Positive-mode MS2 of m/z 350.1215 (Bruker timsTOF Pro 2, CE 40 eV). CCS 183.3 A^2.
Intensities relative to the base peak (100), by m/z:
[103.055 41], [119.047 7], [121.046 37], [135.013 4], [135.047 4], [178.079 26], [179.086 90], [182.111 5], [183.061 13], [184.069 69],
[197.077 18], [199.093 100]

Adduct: [M+H]+
Formula: C18H20FNO3S
Smiles: CCS(=O)(=O)CC(=O)NC(Cc1ccccc1)c1ccccc1F
